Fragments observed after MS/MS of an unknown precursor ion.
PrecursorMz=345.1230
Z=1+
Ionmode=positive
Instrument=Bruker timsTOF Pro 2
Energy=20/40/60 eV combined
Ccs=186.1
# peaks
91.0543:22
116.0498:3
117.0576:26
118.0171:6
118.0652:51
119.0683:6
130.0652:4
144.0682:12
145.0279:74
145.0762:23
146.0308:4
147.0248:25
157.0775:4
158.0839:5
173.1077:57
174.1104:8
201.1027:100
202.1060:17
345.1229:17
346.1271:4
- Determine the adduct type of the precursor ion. [M+H]+
- Neutral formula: C16H17ClN6O
- Propose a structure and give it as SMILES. Nc1ncnc(NC2CC(=O)N(C3CC3)C2c2cccnc2)c1Cl
